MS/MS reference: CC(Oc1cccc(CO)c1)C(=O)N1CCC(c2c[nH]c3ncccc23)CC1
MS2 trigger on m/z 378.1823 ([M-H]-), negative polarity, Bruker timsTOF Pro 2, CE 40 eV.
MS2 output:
m/z (Th): 119.050, 123.045, 143.062, 147.046, 149.061, 157.078, 159.045, 164.120, 169.076, 175.042, 177.056, 198.103, 200.119, 208.109, 254.130, 378.182
rel. int.: 5, 17, 100, 7, 6, 5, 2, 17, 4, 2, 8, 57, 42, 5, 17, 31
